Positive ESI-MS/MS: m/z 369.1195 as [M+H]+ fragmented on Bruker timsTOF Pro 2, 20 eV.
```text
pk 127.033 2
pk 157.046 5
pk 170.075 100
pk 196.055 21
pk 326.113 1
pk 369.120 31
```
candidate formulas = C14H12F4N8 (+0.3 ppm), C16H18F2N4O2S (+1.0 ppm), C19H20N4S2 (-1.9 ppm), C11H18F6N4OS (+4.5 ppm), C15H26Cl2N2O2S (+8.2 ppm); 124 CHNOPSFCl formulas within 10 ppm
formula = C16H18F2N4O2S
fragments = 170.075 C7H12N3S+, 157.046 C8H7F2O+
smiles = O=C(NCc1ccccc1OC(F)F)N1CCN(c2nccs2)CC1
